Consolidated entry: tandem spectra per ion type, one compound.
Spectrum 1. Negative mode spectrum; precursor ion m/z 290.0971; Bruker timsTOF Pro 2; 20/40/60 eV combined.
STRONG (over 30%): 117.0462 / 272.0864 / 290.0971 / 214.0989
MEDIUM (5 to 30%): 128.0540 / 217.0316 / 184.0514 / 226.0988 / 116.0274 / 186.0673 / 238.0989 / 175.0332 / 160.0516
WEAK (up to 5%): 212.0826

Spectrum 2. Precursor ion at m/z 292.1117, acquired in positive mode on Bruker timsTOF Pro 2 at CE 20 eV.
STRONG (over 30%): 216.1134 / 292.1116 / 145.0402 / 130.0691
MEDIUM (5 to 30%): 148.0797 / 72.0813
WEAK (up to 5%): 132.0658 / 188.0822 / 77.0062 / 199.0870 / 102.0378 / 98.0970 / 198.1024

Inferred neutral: 291.1044 from 290.0971 as [M-H]-; 291.1044 from 292.1117 as [M+H]+
1. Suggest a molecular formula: C14H17N3O2S
2. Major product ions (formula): from the [M+H]+ precursor, 216.1134 C12H14N3O+, 148.0797 C6H14NOS+, 145.0402 C8H5N2O+, 130.0691 C6H12NS+, 72.0813 C4H10N+
3. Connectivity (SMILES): c1ccc2[nH]nc(C(=O)N3CCS(=O)C(C)(C)C3)c2c1
